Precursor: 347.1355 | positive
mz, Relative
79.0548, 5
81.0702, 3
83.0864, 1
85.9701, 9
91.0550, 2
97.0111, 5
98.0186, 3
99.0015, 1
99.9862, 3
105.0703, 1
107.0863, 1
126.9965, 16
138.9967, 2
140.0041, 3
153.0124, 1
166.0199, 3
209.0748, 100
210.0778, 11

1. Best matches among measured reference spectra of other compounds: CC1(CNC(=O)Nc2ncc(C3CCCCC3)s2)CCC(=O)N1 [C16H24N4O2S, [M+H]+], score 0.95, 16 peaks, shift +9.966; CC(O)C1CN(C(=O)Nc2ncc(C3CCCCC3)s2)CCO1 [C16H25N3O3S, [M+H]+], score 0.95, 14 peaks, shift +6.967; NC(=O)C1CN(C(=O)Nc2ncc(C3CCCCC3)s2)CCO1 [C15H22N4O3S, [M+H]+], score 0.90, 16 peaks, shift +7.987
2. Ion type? [M+H]+
3. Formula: C14H20F2N4O2S
4. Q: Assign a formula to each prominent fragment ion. 209.0748 C10H13N2OS+; 126.9965 C4H3N2OS+
5. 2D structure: O=C(CNC(=O)Nc1ncc(C2CCCCC2)s1)NCC(F)F
6. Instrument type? Bruker timsTOF Pro 2
7. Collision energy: 60 eV
8. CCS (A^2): 260.1
